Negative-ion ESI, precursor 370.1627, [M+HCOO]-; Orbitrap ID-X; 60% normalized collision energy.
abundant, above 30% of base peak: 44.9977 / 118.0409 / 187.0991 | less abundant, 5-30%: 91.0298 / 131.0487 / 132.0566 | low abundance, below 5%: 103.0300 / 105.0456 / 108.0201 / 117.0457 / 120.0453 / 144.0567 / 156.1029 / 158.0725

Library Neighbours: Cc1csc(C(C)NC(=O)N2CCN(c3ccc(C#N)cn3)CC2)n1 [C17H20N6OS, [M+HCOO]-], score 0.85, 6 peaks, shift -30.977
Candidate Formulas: C16H19N7O (-1.9 ppm), C11H19F4N7 (+2.1 ppm), C13H28NO6P (-2.9 ppm), C18H28ClNS (+4.3 ppm), C10H24ClN7O3 (+4.9 ppm); 16 CHNOPSFCl formulas within 5 ppm
Formula: C16H19N7O
Fragments: 187.0991 C10H11N4-, 132.0566 C7H6N3-, 131.0487 C7H5N3-, 118.0409 C6H4N3-, 91.0298 C5H3N2-
Rdbe: 11
Smiles: CCn1cc(NC(=O)N2CCN(c3ccc(C#N)cn3)CC2)cn1
